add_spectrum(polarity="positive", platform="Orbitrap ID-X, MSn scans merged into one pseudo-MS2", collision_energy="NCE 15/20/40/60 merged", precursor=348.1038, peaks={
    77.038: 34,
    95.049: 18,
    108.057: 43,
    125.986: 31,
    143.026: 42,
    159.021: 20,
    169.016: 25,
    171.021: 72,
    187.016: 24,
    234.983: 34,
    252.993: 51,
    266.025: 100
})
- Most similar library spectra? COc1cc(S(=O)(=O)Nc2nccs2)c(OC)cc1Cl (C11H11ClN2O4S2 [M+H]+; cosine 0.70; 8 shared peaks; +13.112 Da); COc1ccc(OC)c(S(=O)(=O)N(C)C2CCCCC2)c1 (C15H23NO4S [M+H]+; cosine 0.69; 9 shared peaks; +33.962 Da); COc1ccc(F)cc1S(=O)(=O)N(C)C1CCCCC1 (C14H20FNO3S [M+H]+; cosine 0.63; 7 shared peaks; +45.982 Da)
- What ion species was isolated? [M+H]+
- So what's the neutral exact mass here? 347.0958
- Formula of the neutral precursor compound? C15H22ClNO4S
- Best-matching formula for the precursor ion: C15H23ClNO4S+
- MS2 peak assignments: 266.025 C9H13ClNO4S+; 234.983 C8H8ClO4S+; 171.021 C8H8ClO2+; 159.021 C7H8ClO2+; 143.026 C7H8ClO+; 77.038 C6H5+
- Marker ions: 77.038 = phenyl
- Which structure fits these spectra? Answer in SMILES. COc1cc(S(=O)(=O)N(C)C2CCCCC2)c(OC)cc1Cl
